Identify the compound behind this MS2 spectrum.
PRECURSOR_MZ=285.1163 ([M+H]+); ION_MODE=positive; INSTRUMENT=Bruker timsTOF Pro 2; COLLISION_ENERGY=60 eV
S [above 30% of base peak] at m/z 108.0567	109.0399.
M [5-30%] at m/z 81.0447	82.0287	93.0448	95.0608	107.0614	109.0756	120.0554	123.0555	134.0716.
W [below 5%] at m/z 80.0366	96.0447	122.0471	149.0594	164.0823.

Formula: C12H14F2N4O2
Groups: amide; pyrazole
Smiles: c1(-c2nc(C)c(C(=O)NCC(C)(F)F)o2)cnn(C)c1
